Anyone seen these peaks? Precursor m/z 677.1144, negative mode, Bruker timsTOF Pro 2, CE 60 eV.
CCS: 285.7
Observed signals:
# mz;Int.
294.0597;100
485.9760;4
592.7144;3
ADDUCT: [2M-H]-
NEUTRAL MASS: 339.0599
FORMULA: C15H17NO4S2
